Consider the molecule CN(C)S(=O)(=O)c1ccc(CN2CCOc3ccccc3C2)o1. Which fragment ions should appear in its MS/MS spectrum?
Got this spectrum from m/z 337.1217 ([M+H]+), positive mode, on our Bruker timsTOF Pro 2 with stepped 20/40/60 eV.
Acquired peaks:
low (0-5%) | 72.044 [C3H6NO+] 81.057 [C5H7N+] 94.065 [C6H8N+] 96.081 [C6H10N+] 97.011 127.002 188.038 [C7H10NO3S+]
mid (5-30%) | 228.102 [C14H14NO2+] 264.051 337.122 [C16H21N2O4S+]
high (30-100%) | 124.076 [C7H10NO+] 125.006
CCS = 177.2
